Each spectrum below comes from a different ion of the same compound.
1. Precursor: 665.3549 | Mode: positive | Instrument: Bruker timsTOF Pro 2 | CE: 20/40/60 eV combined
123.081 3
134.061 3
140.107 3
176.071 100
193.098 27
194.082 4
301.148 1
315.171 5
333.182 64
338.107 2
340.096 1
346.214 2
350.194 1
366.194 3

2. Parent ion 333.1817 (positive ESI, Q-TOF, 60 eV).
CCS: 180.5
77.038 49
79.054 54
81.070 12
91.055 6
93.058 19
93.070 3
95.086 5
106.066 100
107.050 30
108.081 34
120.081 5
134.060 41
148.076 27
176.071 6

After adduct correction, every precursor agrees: 332.1738 from 665.3549 as [2M+H]+, 332.1744 from 333.1817 as [M+H]+.
1. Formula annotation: C18H24N2O4
2. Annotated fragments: from the [M+H]+ precursor, 134.060 C8H8NO+, 108.081 C7H10N+, 106.066 C7H8N+, 79.054 C6H7+, 77.038 C6H5+
3. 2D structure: CC(=O)Nc1cccc(C(=O)NC2(CC(=O)O)CCCCC2)c1C
4. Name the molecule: 2-[1-(3-acetamido-2-methylbenzamido)cyclohexyl]acetic acid
